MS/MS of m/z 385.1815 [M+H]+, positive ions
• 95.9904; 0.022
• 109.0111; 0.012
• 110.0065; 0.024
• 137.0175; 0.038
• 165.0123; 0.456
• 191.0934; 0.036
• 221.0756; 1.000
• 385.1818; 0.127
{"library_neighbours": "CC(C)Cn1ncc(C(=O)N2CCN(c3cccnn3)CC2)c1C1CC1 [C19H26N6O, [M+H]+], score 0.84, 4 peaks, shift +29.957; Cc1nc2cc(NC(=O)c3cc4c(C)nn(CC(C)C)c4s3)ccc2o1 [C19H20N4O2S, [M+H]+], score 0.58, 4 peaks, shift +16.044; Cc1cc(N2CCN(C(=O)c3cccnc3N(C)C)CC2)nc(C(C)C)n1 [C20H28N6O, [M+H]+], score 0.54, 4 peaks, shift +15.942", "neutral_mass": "384.1732", "formula": "C19H24N6OS", "groups": "amide, piperazine, thiophene, pyrazole, pyrimidine", "name": "2-{4-[3-methyl-1-(2-methylpropyl)-1H-thieno[2,3-c]pyrazole-5-carbonyl]piperazin-1-yl}pyrimidine", "smiles": "Cc1nn(CC(C)C)c2sc(C(=O)N3CCN(c4ncccn4)CC3)cc12", "instrument": "Bruker timsTOF Pro 2", "collision_energy": "stepped 20/40/60 eV", "ccs": "193.0"}
